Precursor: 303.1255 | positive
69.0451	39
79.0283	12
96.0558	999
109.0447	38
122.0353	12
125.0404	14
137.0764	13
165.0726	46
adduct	[M+H]+
formula	C15H15FN4O2
diagnostic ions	109.0447 = fluorobenzyl
smiles	O=C(Nc1ccncn1)NC1CCCOc2cc(F)ccc21
instrument	Bruker timsTOF Pro 2
collision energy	40 eV
ccs	177.7
